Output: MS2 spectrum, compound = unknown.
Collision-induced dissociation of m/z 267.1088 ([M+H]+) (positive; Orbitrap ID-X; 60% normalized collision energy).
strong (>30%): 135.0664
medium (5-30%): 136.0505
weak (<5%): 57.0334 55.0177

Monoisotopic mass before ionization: 266.1015
Precursor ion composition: C11H15N4O4+
Label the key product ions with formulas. 135.0664 C6H7N4+
Peak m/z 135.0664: C6H7N4+
Which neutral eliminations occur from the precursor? C5H8O4 (an anhydropentose) to 135.0664
State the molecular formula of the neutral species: C11H14N4O4
Unsaturation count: 7
Classification: Nucleosides, nucleotides, and analogues / Imidazole4,5-cpyridine ribonucleosides and ribonucleotides
Q: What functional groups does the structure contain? alcohol; aniline nitrogen; pyridine; imidazole
Candidate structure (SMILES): Nc1nccc2c1ncn2C1OC(CO)C(O)C1O
